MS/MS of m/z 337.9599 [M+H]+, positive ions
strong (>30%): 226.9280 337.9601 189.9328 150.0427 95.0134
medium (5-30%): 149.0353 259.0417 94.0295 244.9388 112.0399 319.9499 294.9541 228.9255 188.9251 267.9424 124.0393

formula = C12H8BrN3O2S
fragments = 189.9328 C5H5BrNS+; 150.0427 C7H6N2O2+; 149.0353 C7H5N2O2+
groups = thioether, pyridine, furan, aryl bromide
smiles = Brc1cccnc1SCc1noc(-c2ccco2)n1
instrument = Bruker timsTOF Pro 2
collision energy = 20 eV
ccs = 159.8
